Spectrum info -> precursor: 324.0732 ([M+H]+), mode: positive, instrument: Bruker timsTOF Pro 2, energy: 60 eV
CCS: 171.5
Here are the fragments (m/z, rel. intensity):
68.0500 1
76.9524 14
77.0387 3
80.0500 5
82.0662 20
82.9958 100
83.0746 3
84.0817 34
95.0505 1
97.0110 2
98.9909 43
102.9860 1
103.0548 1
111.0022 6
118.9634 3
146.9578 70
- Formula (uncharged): C15H17NO3S2
- Which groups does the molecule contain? sulfonamide; benzene ring; piperidine; thiophene
- SMILES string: O=S(=O)(c1ccsc1)N1CCC(Oc2ccccc2)CC1
